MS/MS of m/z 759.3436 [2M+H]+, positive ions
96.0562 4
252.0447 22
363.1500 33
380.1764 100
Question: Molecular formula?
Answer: C17H25N5O3S
Question: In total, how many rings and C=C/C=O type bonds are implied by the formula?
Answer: 8
Question: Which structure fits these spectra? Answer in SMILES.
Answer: n1cnc(COc2ccc(S(=O)(=O)N3CCCCC3C(C)N)cc2)n1C
Question: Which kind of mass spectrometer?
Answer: Bruker timsTOF Pro 2
Question: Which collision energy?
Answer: stepped 20/40/60 eV
Question: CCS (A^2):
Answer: 287.5
